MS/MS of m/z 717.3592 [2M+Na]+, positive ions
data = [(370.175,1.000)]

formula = C18H25N3O4
precursor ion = C36H50N6NaO8+
fragments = 370.175 C18H25N3NaO4+
instrument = Bruker timsTOF Pro 2
collision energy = stepped 20/40/60 eV
ccs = 267.2
